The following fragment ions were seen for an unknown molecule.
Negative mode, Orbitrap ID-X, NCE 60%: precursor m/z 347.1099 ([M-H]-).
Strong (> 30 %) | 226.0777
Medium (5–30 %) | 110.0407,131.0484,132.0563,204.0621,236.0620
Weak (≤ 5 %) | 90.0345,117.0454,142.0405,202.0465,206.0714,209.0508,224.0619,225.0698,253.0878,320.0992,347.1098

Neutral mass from [M-H]-: 347.1099 + 1.0073 = 348.1172 Da.
Accurate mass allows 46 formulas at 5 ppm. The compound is C20H14F2N4 (-4.2 ppm, 15 rings plus double bonds).
Interpretation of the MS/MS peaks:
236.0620 C14H7FN3-, loss of C6H6FN
142.0405 C8H4N3-, loss of C12H9F2N
110.0407 C6H5FN-, loss of C14H8FN3
Conclusion: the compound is Fc1ccc(Nc2nc3ccccc3nc2Nc2ccc(F)cc2)cc1, formula C20H14F2N4.
